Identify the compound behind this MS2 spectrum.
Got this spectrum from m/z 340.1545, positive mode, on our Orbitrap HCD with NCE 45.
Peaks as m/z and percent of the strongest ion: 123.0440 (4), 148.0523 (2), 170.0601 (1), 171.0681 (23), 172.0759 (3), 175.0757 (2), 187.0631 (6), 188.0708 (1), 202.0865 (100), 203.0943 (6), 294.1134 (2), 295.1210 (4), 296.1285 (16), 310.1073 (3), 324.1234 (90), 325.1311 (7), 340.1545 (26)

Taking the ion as [M+H]+, the neutral mass is 340.1545 - 1.0073 = 339.1472 Da.
Filtering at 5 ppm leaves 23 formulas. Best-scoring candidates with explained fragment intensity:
C11H23FN5O4P +0.2 ppm, 98%
C20H21NO4 +0.5 ppm, 100%
C13H21N7O2S -1.5 ppm, 96%
C10H19F2N7O4 +1.7 ppm, 99%
C15H22ClN5O2 +3.0 ppm, 66%
Highest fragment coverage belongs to C20H21NO4, which deviates by +0.5 ppm and has RDBE 11.
Subformula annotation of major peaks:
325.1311 C19H19NO4+, loss of a methyl radical (CH3)
324.1234 C19H18NO4+, loss of CH4
296.1285 C18H18NO3+, loss of C2H4O
202.0865 C12H12NO2+, loss of C8H10O2
171.0681 C11H9NO+, loss of C9H13O3
Which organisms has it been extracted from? Papaver somniferum, Papaver triniifolium and 3 more
Which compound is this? papaverine, C20H21NO4, SMILES COc1cc(Cc2nccc3cc(OC)c(OC)cc23)ccc1OC.
